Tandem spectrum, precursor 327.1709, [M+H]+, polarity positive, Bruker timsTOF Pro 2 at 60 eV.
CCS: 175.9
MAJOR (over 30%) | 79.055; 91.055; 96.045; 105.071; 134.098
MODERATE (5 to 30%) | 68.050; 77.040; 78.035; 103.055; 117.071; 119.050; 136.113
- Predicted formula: C19H22N2O3
- Which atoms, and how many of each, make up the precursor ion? C19H23N2O3+
- Determine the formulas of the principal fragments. 134.098 C9H12N+, 117.071 C9H9+, 105.071 C8H9+, 103.055 C8H7+, 96.045 C5H6NO+, 91.055 C7H7+, 79.055 C6H7+, 77.040 C6H5+
- Known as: (2R,6S)-N-[(2,3-dihydro-1,4-benzodioxin-2-yl)methyl]-4-azatricyclo[5.2.1.0,2,6]dec-8-ene-4-carboxamide
- What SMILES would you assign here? O=C(NCC1COc2ccccc2O1)N1CC2C3C=CC(C3)C2C1
